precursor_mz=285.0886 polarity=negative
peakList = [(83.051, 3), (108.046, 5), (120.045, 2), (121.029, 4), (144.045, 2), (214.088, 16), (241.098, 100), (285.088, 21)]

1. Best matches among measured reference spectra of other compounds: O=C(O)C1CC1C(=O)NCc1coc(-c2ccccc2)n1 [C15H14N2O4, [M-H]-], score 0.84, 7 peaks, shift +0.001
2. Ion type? [M-H]-
3. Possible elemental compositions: C15H14N2O4 (+1.8 ppm), C10H14F4N2O3 (+6.4 ppm), C7H19ClN6O2S (-7.0 ppm), C6H13F3N8S (+8.0 ppm); 40 CHNOPSFCl formulas within 10 ppm
4. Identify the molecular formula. C15H14N2O4
5. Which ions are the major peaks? 241.098 C14H13N2O2-, 108.046 C6H6NO-, 83.051 C5H7O-
6. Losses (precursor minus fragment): CO2 (carbon dioxide) to 241.098
7. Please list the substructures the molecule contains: carboxylic acid, amide, benzene ring
8. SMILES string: O=C(O)C1(C(=O)NCc2coc(-c3ccccc3)n2)CC1
9. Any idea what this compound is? 1-{[(2-phenyl-1,3-oxazol-4-yl)methyl]carbamoyl}cyclopropane-1-carboxylic acid
10. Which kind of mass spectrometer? Bruker timsTOF Pro 2
11. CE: 20 eV
12. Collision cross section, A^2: 174.6
